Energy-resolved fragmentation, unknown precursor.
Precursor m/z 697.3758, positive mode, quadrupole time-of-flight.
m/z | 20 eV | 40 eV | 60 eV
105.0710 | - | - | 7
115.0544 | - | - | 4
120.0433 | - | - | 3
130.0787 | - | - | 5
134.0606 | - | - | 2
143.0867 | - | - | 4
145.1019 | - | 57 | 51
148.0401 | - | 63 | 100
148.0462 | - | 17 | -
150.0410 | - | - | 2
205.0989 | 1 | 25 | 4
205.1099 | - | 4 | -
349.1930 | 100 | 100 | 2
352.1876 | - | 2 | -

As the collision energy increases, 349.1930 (C22H25N2O2+) gives way to 148.0401 (C8H6NO2+) as the dominant ion.
ADDUCT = [2M+H]+
FRAGMENTS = 349.1930 C22H25N2O2+, 205.0989 C11H13N2O2+, 148.0401 C8H6NO2+, 145.1019 C11H13+
FORMULA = C22H24N2O2
SMILES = Cc1ccccc1C1CC(N(C(=O)c2ccc(C(N)=O)cc2)C2CC2)C1
